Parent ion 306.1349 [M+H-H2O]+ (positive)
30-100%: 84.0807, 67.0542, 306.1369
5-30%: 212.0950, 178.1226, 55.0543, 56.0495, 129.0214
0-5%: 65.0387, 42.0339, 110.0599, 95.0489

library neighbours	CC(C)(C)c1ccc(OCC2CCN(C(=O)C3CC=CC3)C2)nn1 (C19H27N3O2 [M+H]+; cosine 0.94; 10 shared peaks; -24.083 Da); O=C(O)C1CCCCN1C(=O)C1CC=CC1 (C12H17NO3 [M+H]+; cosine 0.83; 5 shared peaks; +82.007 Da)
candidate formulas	C17H17N5O2 (-0.1 ppm), C13H22FNO7 (+0.5 ppm), C14H23F2NO3S (+4.7 ppm); 17 CHNOPSFCl formulas within 5 ppm
formula	C17H17N5O2
precursor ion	C17H16N5O+
fragments	129.0214 C8H3NO+; 110.0599 C6H8NO+
groups	urea, benzene ring, pyridine, pyrazole
smiles	Cc1cn[nH]c1NC(=O)Nc1ccc(Cn2ccccc2=O)cc1
instrument	Orbitrap ID-X
collision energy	stepped or merged NCE 20/30/60
